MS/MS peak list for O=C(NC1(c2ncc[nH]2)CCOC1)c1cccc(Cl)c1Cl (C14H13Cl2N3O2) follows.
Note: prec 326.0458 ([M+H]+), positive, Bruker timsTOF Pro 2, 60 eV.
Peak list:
69.046 | 13 C3H5N2+; 78.035 | 6 C5H4N+; 81.046 | 34 C4H5N2+; 82.054 | 15 C4H6N2+; 93.046 | 12; 95.061 | 22 C5H7N2+; 107.061 | 39 C6H7N2+; 108.069 | 38 C6H8N2+; 108.984 | 30 C6H2Cl+; 109.040 | 26 C5H5N2O+; 109.077 | 100 C6H9N2+; 119.061 | 20 C7H7N2+; 137.071 | 32 C7H9N2O+; 144.961 | 97 C6H3Cl2+; 172.956 | 61 C7H3Cl2O+; 172.968 | 20
